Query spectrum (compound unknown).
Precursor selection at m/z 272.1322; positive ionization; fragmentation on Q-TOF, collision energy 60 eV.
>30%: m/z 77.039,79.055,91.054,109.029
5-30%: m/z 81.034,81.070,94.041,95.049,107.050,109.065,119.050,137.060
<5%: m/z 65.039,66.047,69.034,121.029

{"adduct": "[M+H]+", "formula": "C13H21NO3S", "groups": "amide, alcohol, thioether, furan", "smiles": "CSCCC(CO)NC(=O)c1occc1C(C)C"}
